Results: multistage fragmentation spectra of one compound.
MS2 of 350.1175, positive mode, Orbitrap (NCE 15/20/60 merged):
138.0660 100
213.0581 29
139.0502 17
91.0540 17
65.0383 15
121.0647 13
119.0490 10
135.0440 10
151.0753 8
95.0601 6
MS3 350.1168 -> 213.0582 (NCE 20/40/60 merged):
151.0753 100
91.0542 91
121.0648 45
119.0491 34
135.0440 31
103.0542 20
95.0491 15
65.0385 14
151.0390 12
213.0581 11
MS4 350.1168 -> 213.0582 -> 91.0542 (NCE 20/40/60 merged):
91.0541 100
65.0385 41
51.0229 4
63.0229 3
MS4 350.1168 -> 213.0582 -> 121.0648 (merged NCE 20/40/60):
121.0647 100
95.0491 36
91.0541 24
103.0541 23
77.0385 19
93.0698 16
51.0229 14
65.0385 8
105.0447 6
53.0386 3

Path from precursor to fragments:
C16H20N3O4S+ -(C6H7N3O)-> C10H13O3S+ -(C3H6O3S)-> C7H7+
Question: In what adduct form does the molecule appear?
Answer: [M+H]+
Question: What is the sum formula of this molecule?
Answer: C16H19N3O4S
Question: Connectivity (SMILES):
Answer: COc1cc(C(C)NC(=O)c2ccc(C)nn2)ccc1S(C)(=O)=O
